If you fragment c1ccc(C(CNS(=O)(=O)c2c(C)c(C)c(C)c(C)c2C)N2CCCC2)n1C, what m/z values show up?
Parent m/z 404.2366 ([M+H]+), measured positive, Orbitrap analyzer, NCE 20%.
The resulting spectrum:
Ion m/z | I | Annotation
121.076 | 30 | C7H9N2+
122.083 | 100 | C7H10N2+
165.127 | 2 | 
185.038 | 2 | C7H9N2O2S+
333.164 | 24 | C18H25N2O2S+
